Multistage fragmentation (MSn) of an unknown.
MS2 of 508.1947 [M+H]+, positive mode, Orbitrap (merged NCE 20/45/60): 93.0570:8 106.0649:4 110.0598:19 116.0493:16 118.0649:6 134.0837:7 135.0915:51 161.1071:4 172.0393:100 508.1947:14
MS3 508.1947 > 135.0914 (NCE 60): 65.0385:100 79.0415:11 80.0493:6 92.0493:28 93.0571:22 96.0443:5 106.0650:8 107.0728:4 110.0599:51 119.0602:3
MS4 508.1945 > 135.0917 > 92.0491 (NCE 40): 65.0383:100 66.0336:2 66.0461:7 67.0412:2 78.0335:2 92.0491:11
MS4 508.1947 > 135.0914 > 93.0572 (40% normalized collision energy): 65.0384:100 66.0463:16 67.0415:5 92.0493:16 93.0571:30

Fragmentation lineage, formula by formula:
C27H25F3N5O2+ -(C19H14F3N3O2)-> C8H11N2+ -(C2H5N)-> C6H6N+
C27H25F3N5O2+ -(C19H14F3N3O2)-> C8H11N2+ -(C2H4N)-> C6H7N+
1. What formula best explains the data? C27H24F3N5O2
2. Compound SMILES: O=C(Nc1cc(C(F)(F)F)ccc1N1CCN(Cc2ccccn2)CC1)c1ccc(-c2ccncc2)o1
3. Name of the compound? SPHINX31
